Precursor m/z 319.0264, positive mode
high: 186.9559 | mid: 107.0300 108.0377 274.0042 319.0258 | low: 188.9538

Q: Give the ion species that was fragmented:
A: [M+H]+
Q: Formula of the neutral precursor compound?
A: C12H13BrF2N2O
Q: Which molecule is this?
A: (2S,4R)-1-[(4-bromo-3-fluorophenyl)methyl]-4-fluoropyrrolidine-2-carboxamide
Q: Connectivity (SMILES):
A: c1(CN2CC(F)CC2C(N)=O)ccc(Br)c(F)c1
Q: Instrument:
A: Bruker timsTOF Pro 2
Q: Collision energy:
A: 20/40/60 eV combined
Q: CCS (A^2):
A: 161.2
